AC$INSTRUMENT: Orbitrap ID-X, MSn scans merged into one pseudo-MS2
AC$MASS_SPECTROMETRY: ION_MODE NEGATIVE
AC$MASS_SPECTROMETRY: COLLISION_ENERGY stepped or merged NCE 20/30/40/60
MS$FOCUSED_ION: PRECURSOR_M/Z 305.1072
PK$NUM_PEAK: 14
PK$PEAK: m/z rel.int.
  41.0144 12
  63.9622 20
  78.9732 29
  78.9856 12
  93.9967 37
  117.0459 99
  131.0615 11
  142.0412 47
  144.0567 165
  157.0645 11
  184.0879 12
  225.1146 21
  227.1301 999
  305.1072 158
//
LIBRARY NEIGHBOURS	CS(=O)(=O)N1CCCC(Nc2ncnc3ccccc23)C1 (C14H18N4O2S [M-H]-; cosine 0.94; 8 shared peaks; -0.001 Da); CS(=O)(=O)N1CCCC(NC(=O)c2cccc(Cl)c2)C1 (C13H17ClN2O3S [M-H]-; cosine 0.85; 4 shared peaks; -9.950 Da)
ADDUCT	[M-H]-
NEUTRAL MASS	306.1150
FORMULA	C14H18N4O2S
SMILES	CS(=O)(=O)N1CCC(CNc2ncnc3ccccc23)C1
